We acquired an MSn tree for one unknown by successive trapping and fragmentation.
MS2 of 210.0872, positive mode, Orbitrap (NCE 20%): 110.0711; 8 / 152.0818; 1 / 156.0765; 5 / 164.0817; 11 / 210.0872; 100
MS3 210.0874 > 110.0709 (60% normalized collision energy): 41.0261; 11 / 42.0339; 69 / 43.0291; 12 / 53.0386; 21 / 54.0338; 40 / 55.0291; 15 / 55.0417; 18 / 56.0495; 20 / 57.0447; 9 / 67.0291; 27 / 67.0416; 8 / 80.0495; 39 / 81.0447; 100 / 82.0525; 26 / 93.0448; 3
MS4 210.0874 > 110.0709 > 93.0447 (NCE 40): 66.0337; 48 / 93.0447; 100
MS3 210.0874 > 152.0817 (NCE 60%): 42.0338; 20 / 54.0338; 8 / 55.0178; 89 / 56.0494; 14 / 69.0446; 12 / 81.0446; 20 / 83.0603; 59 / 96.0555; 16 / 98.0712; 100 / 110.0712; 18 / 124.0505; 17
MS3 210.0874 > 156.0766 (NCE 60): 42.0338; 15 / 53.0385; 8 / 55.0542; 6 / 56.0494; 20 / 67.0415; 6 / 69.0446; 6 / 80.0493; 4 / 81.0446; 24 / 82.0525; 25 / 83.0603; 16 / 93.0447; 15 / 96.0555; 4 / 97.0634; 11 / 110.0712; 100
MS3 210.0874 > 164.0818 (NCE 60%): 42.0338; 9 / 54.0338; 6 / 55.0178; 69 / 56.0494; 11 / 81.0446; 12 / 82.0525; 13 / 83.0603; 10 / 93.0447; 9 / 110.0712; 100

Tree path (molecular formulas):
C9H12N3O3+ -(C4H4O3)-> C5H8N3+ -(H3N)-> C5H5N2+
C9H12N3O3+ -(C2H2O2)-> C7H10N3O+
C9H12N3O3+ -(C3H2O)-> C6H10N3O2+
C9H12N3O3+ -(CH2O2)-> C8H10N3O+
ADDUCT	[M+H]+
FORMULA	C9H11N3O3
SMILES	C(C(=O)O)N1C(=O)CCn2nc(C)cc21
